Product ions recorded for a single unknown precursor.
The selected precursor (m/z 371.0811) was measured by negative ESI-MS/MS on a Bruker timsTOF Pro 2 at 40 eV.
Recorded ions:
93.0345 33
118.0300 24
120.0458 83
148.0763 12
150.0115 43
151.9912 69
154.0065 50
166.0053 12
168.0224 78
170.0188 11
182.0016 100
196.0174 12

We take [M-H]-, so the intact neutral weighs 371.0811 + 1.0073 = 372.0884 Da.
formula_candidates=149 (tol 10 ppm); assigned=C19H17ClN2O4; error=+1.9 ppm; rdbe=12
Identify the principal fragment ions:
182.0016 C8H5ClNO2-, loss of C11H11NO2
168.0224 C8H7ClNO-, loss of C11H9NO3
154.0065 C7H5ClNO-, loss of C12H11NO3
151.9912 C7H3ClNO-, loss of C12H13NO3
120.0458 C7H6NO-, loss of C12H10ClNO3
Here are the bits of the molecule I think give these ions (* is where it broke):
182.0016 *N1C(=O)COc2ccc(Cl)cc21
The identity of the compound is O=C(CN1C(=O)COc2ccc(Cl)cc21)NC1CCOc2ccccc21, formula C19H17ClN2O4.
